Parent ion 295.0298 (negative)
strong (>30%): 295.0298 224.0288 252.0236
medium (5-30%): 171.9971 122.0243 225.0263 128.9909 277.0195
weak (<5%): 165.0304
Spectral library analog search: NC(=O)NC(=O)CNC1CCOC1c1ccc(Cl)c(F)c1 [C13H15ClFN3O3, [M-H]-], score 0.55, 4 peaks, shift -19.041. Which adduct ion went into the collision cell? [M-H]-. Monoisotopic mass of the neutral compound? 296.0364. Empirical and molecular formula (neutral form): C13H10ClFN2O3. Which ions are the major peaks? 252.0236 C12H8ClFNO2-, 224.0288 C11H8ClFNO-, 171.9971 C7H4ClFNO-, 128.9909 C6H3ClF-, 122.0243 C6H4NO2-. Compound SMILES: NC(=O)c1ccc(CNC(=O)c2ccc(Cl)c(F)c2)o1. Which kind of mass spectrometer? Bruker timsTOF Pro 2. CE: 20 eV. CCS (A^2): 167.2.
